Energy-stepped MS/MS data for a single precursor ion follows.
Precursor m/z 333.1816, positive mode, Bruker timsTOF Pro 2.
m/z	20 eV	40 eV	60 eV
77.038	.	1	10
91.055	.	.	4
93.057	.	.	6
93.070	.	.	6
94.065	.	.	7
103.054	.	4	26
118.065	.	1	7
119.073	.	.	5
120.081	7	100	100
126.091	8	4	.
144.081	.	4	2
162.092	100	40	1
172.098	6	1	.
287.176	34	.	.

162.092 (C10H12NO+) rules the low-energy spectrum, and 120.081 (C8H10N+) rules the high-energy one.
adduct	[M+H]+
fragments	287.176 C17H23N2O2+; 162.092 C10H12NO+; 120.081 C8H10N+; 103.054 C8H7+; 77.038 C6H5+
formula	C18H24N2O4
smiles	CC(=O)Nc1cccc(C(C)NC(=O)C2CCC(C(=O)O)CC2)c1
name	(1r,4r)-4-{[1-(3-acetamidophenyl)ethyl]carbamoyl}cyclohexane-1-carboxylic acid
